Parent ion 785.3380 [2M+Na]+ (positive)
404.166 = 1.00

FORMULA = C23H24FNO3
INSTRUMENT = Bruker timsTOF Pro 2
COLLISION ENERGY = 60 eV
CCS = 280.1
